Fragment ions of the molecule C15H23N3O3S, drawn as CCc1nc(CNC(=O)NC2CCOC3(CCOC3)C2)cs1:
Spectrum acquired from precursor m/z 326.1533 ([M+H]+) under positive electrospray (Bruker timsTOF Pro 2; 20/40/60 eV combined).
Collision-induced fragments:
[70.995, 19];[126.038, 100] C6H8NS+;[128.034, 5];[143.064, 61] C6H11N2S+;[145.060, 3];[158.118, 3] C8H16NO2+;[169.044, 14] C7H9N2OS+;[326.154, 9] C15H24N3O3S+
